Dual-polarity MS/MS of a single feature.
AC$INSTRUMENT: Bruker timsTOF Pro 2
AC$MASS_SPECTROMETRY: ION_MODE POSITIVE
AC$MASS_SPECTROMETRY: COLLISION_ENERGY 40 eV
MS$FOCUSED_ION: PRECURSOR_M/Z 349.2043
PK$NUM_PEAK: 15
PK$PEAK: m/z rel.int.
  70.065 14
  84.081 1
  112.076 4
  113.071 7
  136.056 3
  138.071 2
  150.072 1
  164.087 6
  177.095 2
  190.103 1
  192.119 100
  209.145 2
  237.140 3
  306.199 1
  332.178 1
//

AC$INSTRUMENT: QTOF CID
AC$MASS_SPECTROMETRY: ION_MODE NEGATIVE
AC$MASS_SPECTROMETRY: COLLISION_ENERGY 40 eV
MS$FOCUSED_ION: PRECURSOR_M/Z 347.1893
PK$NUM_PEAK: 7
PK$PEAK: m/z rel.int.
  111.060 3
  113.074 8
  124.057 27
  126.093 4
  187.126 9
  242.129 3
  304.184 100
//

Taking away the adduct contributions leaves 348.1970 from 349.2043 as [M+H]+; 348.1966 from 347.1893 as [M-H]-.
1. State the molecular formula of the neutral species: C18H25FN4O2
2. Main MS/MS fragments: from the [M-H]- precursor, 304.184 C17H23FN3O-; 126.093 C7H12NO-; 124.057 C7H7FN-; 113.074 C5H9N2O-
3. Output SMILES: Cc1ccc(F)c(N2CCCC(NC(=O)C3CCCN3C(N)=O)C2)c1
4. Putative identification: (2S)-N2-[1-(2-fluoro-5-methylphenyl)piperidin-3-yl]pyrrolidine-1,2-dicarboxamide
